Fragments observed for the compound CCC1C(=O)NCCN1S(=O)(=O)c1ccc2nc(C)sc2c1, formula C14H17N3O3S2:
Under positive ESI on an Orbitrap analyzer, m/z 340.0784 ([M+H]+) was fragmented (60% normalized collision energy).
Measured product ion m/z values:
Minor [below 5%]: [164.016]
Intermediate [5-30%]: [58.065 [C3H8N+] 70.065 [C4H8N+] 148.021 [C8H6NS+] 166.032 176.028 181.019]
Dominant [above 30% of base peak]: [149.029 [C8H7NS+]]
